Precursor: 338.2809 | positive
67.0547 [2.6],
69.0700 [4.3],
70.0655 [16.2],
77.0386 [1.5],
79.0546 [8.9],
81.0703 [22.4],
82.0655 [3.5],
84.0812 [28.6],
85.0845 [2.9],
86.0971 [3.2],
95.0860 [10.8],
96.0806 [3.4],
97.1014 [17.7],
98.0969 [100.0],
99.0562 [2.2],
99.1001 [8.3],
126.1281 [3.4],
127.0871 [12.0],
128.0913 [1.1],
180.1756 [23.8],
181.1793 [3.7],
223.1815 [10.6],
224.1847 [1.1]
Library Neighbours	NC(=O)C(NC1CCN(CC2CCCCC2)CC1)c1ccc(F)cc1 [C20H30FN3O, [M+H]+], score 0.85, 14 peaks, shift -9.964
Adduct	[M+H]+
Neutral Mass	337.2729
Formula	C19H35N3O2
Fragments	180.1756 C12H22N+, 98.0969 C6H12N+, 84.0812 C5H10N+
Smiles	C1CCCC1(CO)NC(=O)NC1CCN(CC2CCCCC2)CC1
Instrument	Bruker timsTOF Pro 2
Collision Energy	60 eV
Ccs	188.2
